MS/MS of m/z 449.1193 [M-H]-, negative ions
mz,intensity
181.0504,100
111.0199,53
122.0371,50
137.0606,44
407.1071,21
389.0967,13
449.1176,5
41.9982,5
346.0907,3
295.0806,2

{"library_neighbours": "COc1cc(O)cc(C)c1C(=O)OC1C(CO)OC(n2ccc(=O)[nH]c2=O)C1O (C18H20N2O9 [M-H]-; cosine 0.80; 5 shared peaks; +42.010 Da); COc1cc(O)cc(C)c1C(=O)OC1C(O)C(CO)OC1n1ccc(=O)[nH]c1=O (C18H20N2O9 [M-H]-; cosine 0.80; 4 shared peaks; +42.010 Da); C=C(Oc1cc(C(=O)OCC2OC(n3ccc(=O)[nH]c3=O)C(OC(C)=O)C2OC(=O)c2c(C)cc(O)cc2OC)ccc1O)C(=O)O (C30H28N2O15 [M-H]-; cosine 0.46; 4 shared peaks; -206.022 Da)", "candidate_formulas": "C16H26F3O9P (-0.2 ppm), C19H23ClF4N4S (-0.5 ppm), C20H22N2O10 (-1.9 ppm), C21H26N2O5S2 (-3.9 ppm), C12H22F4N8O2S2 (+5.0 ppm); 151 CHNOPSFCl formulas within 5 ppm", "formula": "C20H22N2O10", "fragments": "181.0504 C9H9O4-, 122.0371 C7H6O2-, 111.0199 C4H3N2O2-", "rdbe": "11", "class": "Nucleosides, nucleotides, and analogues > Pyrimidine nucleosides", "smiles": "c1(O)cc(C)c(C(=O)OC2C(CO)OC(n3ccc(=O)[nH]c3=O)C2OC(C)=O)c(OC)c1", "name": "kipukasin B", "instrument": "Orbitrap ID-X", "collision_energy": "stepped or merged NCE 15/20/60"}
